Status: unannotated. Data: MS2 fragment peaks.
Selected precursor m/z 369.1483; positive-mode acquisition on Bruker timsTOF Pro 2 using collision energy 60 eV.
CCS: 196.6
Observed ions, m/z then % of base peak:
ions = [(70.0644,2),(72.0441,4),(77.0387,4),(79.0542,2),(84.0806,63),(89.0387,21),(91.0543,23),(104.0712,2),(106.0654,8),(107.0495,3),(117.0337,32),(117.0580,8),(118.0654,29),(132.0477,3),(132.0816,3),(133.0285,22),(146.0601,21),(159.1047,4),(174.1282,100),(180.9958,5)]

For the [M+H]+ case the neutral comes to 369.1483 - 1.0073 = 368.1410 Da.
Against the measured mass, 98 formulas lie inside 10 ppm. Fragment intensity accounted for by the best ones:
C15H18F2N6O3 +0.5 ppm, 97%
C17H24N2O5S +1.2 ppm, 100%
C17H22ClFN4O2 -1.4 ppm, 99%
C19H21N4O2P +2.2 ppm, 99%
C18H20N6OS -2.5 ppm, 98%
m/z 132.0477 -> C5H10NOS+ (from C17H24N2O5S); no match within C19H21N4O2P.
Formula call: C17H24N2O5S | +1.2 ppm | RDBE 7
How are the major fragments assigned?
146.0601 C9H8NO+, loss of C8H17NO4S
118.0654 C8H8N+, loss of C9H17NO5S
117.0337 C8H5O+, loss of C9H20N2O4S
91.0543 C7H7+, loss of C10H18N2O5S; benzyl/tropylium
84.0806 C5H10N+, loss of C12H15NO5S; tetrahydropyridinium (piperidine type)
Substructures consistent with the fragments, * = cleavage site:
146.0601 *CNC(=O)Cc1ccc(*)cc1
117.0337 *C(=O)Cc1ccc(*)cc1
91.0543 *Cc1ccc(*)cc1
84.0806 *N1CCCCC1
Compound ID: methyl 3-{2-[4-(piperidine-1-sulfonyl)phenyl]acetamido}propanoate; molecular formula C17H24N2O5S; SMILES COC(=O)CCNC(=O)Cc1ccc(S(=O)(=O)N2CCCCC2)cc1
